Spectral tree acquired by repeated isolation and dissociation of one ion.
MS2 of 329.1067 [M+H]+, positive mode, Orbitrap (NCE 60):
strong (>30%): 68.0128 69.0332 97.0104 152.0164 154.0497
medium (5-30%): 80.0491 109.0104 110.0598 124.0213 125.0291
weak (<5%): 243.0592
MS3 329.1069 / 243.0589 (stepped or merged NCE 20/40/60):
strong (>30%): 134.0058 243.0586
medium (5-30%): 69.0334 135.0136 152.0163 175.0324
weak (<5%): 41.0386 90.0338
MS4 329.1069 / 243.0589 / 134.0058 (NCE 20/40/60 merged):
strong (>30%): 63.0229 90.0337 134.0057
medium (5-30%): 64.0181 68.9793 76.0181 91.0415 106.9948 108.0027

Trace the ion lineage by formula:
C16H17N4O2S+, minus C3H6N2O gives C13H11N2OS+, minus C6H7NO gives C7H4NS+
formula	C16H16N4O2S
smiles	C(=O)(NCC(c1cccs1)n1cccn1)c1cc(C2CC2)on1
